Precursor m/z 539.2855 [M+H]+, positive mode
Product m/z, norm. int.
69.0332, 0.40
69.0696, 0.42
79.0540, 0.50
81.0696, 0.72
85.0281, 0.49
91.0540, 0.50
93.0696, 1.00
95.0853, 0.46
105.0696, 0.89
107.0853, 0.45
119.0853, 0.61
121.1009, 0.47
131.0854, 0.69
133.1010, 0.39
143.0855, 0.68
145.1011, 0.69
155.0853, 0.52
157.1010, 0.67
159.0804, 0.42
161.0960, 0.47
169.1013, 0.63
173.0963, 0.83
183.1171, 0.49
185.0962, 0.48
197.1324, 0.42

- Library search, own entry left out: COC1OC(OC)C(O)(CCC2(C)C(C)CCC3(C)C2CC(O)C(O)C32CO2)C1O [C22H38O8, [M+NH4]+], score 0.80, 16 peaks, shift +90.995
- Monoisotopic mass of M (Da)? 538.2778
- Elemental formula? C28H42O10
- What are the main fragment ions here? 85.0281 C4H5O2+; 69.0696 C5H9+; 69.0332 C4H5O+
- Are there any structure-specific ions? 69.0696 = prenyl cation
- Can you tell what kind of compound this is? Lipids and lipid-like molecules > Prenol lipids > Terpene glycosides
- Structure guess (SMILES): CC(=O)OC12CC(C)C(O)C1C=C(COC1OC(CO)C(O)C(O)C1O)CCC1C(C=C(C)C2=O)C1(C)C
- Instrument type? Orbitrap ID-X
- Which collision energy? NCE 60
